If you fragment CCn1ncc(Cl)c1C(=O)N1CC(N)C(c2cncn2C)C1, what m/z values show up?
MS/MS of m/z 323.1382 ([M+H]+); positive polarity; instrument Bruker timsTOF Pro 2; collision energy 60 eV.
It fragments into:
strong (>30%): 109.0768 128.9857
medium (5-30%): 68.0500 72.9851 80.0505 82.0657 83.0611 95.0613 96.0691 124.0873 148.0877 150.1018 157.0169
weak (<5%): 97.0774 121.0770 167.1285
